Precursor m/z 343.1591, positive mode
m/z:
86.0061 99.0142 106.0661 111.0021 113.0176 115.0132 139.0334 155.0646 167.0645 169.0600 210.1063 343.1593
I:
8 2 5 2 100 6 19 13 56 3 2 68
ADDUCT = [M+H]+
FORMULA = C18H22N4OS
PRECURSOR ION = C18H23N4OS+
FRAGMENTS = 167.0645 C8H11N2S+; 139.0334 C6H7N2S+; 113.0176 C4H5N2S+
SMILES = O=C1C(NC2CCN(c3nccs3)CC2)CCN1c1ccccc1
NAME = 1-phenyl-3-{[1-(1,3-thiazol-2-yl)piperidin-4-yl]amino}pyrrolidin-2-one
INSTRUMENT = Bruker timsTOF Pro 2
COLLISION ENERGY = stepped 20/40/60 eV
CCS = 177.7
